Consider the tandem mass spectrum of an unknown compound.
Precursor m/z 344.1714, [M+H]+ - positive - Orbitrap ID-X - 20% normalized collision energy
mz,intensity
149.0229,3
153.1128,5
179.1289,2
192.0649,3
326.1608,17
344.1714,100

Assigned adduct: [M+H]+. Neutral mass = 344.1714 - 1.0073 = 343.1641 Da.
Tolerance 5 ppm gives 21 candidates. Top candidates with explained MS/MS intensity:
C17H21N5O3 -0.9 ppm, 100%
C12H22ClN9O +1.6 ppm, 100%
C12H24F3N5OS -3.6 ppm, 92%
C14H22FN5O4 -4.3 ppm, 100%
Tied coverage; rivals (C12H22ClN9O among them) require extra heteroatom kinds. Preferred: C17H21N5O3, -0.9 ppm, RDBE 10.
How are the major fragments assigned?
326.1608 C17H20N5O2+, loss of water (H2O)
153.1128 C7H13N4+, loss of C10H9NO3
Fragment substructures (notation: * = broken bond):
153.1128 *Nc1cc(NCC)nc(C)n1
Output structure CCNc1cc(NCCNC(=O)c2ccc3c(c2)OCO3)nc(C)n1, formula C17H21N5O3.
